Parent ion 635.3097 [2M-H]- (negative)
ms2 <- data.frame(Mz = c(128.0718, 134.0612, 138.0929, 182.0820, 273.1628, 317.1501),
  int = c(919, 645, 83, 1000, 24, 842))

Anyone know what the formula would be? C17H22N2O4. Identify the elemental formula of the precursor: C34H43N4O8-. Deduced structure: Cc1ccccc1C(=O)NCCC(=O)N1CCC(C(=O)O)CC1. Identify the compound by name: 1-{3-[(2-methylphenyl)formamido]propanoyl}piperidine-4-carboxylic acid. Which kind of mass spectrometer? Bruker timsTOF Pro 2. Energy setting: 60 eV. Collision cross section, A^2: 249.4.
